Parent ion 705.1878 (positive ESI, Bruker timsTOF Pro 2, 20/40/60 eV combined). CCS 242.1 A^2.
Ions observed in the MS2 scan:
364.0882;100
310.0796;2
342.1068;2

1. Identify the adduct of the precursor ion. [2M+Na]+
2. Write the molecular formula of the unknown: C15H14F3N3O3
3. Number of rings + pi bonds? 9
4. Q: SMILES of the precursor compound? COC(=O)c1cc(C(=O)N(C)CC(F)(F)F)n(-c2ccccc2)n1
